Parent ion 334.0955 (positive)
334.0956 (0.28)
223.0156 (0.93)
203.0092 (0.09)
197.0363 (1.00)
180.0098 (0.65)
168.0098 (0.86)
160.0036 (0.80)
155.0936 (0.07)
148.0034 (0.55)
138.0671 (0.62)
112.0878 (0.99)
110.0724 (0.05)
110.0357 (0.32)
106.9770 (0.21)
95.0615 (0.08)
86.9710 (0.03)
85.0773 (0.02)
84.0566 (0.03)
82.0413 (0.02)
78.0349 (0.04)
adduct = [M+H]+
formula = C12H14F3N5OS
name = 3-(1-ethyl-1H-pyrazol-4-yl)-1-{2-[4-(trifluoromethyl)-1,3-thiazol-2-yl]ethyl}urea
smiles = CCn1cc(NC(=O)NCCc2nc(C(F)(F)F)cs2)cn1
instrument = Bruker timsTOF Pro 2
collision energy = 20/40/60 eV combined
ccs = 172.8
